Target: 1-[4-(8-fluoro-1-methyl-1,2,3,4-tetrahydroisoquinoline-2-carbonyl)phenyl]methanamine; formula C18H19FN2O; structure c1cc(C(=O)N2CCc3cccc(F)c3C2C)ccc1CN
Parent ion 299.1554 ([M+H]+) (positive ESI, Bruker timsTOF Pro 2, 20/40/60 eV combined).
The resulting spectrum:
| m/z | rel. int. |
|---|---|
| 77.039 | 9 |
| 89.039 | 34 |
| 105.034 | 21 |
| 106.066 | 14 |
| 109.045 | 14 |
| 116.050 | 10 |
| 134.060 | 96 |
| 299.156 | 100 |
